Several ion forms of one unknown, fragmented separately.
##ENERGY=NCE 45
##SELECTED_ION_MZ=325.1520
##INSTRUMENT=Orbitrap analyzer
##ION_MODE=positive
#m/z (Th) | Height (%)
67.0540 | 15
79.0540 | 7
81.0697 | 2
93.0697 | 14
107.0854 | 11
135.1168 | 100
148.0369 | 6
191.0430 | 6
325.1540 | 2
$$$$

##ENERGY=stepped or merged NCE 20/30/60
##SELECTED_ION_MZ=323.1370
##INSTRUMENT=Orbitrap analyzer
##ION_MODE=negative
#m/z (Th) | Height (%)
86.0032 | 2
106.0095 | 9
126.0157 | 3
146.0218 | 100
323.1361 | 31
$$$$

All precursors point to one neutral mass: 324.1447 from 325.1520 as [M+H]+, 324.1443 from 323.1370 as [M-H]-.
Proposed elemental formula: C17H19F3N2O
What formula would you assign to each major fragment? from the [M-H]- precursor, 146.0218 C6H3F3N-; 106.0095 C6HFN-
Structure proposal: O=C(Nc1ccc(F)c(F)c1F)NC12CC3CC(CC(C3)C1)C2
